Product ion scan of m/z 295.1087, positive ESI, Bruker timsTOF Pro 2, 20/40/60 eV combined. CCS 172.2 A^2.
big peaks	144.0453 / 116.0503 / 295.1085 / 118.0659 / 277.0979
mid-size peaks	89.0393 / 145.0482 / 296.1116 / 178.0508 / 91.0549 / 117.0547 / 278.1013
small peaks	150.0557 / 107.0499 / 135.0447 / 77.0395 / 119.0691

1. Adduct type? [M+H]+
2. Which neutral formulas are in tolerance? C11H19ClF4O2 (+1.5 ppm), C9H16ClFN6O2 (+2.4 ppm), C17H14N2O3 (+3.3 ppm); 38 CHNOPSFCl formulas within 10 ppm
3. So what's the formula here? C17H14N2O3
4. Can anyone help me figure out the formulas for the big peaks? 144.0453 C9H6NO+, 118.0659 C8H8N+, 116.0503 C8H6N+
5. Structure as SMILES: c1(NC(=O)c2ccc3cc[nH]c3c2)cc(C(=O)O)ccc1C
